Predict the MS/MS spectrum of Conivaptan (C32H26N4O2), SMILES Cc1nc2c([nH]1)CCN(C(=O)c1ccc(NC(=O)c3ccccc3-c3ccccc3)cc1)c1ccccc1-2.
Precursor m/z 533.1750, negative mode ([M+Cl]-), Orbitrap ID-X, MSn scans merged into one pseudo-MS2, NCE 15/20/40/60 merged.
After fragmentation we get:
171.0925,6(C11H11N2-) 182.0715,13(C11H8N3-) 196.0867,6 198.1029,100(C12H12N3-) 224.0822,16(C13H10N3O-) 271.1000,7 343.1197,36(C20H15N4O2-) 497.1971,48(C32H25N4O2-) 533.1752,4
